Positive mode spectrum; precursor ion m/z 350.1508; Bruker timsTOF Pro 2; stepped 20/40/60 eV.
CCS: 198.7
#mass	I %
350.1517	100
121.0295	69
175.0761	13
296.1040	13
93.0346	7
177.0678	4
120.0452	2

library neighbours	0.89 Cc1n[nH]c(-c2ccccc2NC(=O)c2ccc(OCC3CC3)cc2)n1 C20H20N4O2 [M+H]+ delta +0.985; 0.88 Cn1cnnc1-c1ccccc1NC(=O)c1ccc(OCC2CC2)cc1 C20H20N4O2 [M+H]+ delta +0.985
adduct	[M+H]+
candidate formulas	C20H19N3O3 (+2.5 ppm), C14H20N7O2P (+5.5 ppm), C15H28ClN3S2 (+6.3 ppm), C10H23N9OS2 (-9.1 ppm); 65 CHNOPSFCl formulas within 10 ppm
formula	C20H19N3O3
fragments	296.1040 C16H14N3O3+; 175.0761 C11H11O2+; 121.0295 C7H5O2+; 93.0346 C6H5O+
groups	amide, benzene ring
smiles	C1CC1COc1ccc(C(=O)Nc2ccc(-c3nnc(C)o3)cc2)cc1
